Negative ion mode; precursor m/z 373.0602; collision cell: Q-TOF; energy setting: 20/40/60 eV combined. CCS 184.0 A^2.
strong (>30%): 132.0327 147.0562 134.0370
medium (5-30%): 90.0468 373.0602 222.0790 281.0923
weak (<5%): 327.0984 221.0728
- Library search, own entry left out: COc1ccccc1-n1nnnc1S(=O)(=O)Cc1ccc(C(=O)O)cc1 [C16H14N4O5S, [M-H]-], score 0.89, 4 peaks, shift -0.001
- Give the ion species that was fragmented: [M-H]-
- Candidate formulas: C16H14N4O5S (-2.7 ppm), C15H12FN6O3P (-4.7 ppm), C9H20Cl2F3N4O2P (+5.8 ppm), C11H19F5O4S2 (+8.0 ppm), C23H15ClO3 (-9.3 ppm); 176 CHNOPSFCl formulas within 10 ppm
- Empirical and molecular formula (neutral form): C16H14N4O5S
- Which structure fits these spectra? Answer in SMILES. COc1ccc(-n2nnnc2S(=O)(=O)Cc2cccc(C(=O)O)c2)cc1
- Which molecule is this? 3-({[1-(4-methoxyphenyl)-1H-1,2,3,4-tetrazol-5-yl]sulfonyl}methyl)benzoic acid
